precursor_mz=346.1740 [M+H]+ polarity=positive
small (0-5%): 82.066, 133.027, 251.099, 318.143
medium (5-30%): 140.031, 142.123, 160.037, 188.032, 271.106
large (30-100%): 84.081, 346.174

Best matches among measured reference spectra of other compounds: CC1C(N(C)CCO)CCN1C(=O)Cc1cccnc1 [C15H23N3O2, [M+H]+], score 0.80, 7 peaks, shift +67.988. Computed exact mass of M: 345.1664. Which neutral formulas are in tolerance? C11H28FN5O2S2 (-0.4 ppm), C16H22F3N3O2 (+0.9 ppm), C21H25ClFN (+2.2 ppm), C13H23N5O6 (+5.5 ppm), C11H23N9O2S (-8.2 ppm); 46 CHNOPSFCl formulas within 10 ppm. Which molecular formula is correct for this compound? C16H22F3N3O2. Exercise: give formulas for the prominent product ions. 271.106 C13H14F3N2O+, 160.037 C7H5F3N+, 84.081 C5H10N+. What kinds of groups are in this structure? amide, alcohol, tertiary amine, pyridine, pyrrolidine, trifluoromethyl. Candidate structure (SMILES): CC1C(N(C)CCO)CCN1C(=O)Cc1cnccc1C(F)(F)F. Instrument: Bruker timsTOF Pro 2. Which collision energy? stepped 20/40/60 eV. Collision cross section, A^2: 182.2.
